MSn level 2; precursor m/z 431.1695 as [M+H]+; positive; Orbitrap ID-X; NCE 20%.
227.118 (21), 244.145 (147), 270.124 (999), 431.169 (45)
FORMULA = C22H21F3N4O2
PRECURSOR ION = C22H22F3N4O2+
SMILES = Cc1cccc(C2=NC3(CCN(C(=O)Nc4ccccc4C(F)(F)F)CC3)NC2=O)c1
